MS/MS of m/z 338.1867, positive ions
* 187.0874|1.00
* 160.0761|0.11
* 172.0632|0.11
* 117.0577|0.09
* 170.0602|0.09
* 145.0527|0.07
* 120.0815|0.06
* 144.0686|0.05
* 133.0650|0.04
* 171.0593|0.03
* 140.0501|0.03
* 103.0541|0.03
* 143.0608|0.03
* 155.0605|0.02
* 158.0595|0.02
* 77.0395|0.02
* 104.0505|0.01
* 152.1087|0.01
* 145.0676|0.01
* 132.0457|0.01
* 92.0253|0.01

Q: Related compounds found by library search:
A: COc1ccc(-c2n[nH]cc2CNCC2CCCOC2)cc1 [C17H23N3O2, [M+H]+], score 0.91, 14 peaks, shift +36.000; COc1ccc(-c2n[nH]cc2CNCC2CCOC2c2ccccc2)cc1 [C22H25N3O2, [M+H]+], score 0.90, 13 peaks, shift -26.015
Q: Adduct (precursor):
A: [M+H]+
Q: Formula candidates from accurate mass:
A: C13H23N9S (-0.9 ppm), C20H23N3O2 (+1.2 ppm), C16H19N9 (+9.1 ppm); 30 CHNOPSFCl formulas within 10 ppm
Q: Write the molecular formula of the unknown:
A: C20H23N3O2
Q: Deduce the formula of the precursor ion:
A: C20H24N3O2+
Q: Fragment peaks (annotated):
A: 187.0874 C11H11N2O+; 172.0632 C10H8N2O+; 117.0577 C8H7N+
Q: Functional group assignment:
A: methoxy; secondary amine; benzene ring; pyrazole
Q: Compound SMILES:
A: COc1ccc(-c2n[nH]cc2CNCC(OC)c2ccccc2)cc1
Q: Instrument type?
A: Bruker timsTOF Pro 2
Q: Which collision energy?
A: 20/40/60 eV combined
Q: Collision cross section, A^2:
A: 178.6
